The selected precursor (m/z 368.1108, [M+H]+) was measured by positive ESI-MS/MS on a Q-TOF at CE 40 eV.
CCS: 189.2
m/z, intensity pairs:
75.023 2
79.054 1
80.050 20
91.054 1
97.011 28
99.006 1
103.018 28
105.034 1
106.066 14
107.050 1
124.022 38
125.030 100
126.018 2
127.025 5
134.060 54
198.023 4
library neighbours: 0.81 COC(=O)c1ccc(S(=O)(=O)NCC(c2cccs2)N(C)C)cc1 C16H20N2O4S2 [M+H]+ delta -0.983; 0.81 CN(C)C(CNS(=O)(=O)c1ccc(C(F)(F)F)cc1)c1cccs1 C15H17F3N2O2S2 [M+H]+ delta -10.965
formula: C16H21N3O3S2
precursor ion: C16H22N3O3S2+
fragments: 198.023 C8H8NO3S+; 134.060 C8H8NO+; 125.030 C6H7NS+; 124.022 C6H6NS+; 106.066 C7H8N+; 103.018 C7H3O+; 97.011 C5H5S+
smiles: CNC(=O)c1ccc(S(=O)(=O)NCC(c2cccs2)N(C)C)cc1
name: 4-{[2-(dimethylamino)-2-(thiophen-2-yl)ethyl]sulfamoyl}-N-methylbenzamide
